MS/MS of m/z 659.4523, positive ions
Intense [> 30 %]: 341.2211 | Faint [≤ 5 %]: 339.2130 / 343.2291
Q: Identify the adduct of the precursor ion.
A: [2M+Na]+
Q: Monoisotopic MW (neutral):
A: 318.2307
Q: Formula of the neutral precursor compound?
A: C19H30N2O2
Q: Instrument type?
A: Bruker timsTOF Pro 2
Q: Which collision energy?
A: 20/40/60 eV combined
Q: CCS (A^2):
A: 248.6
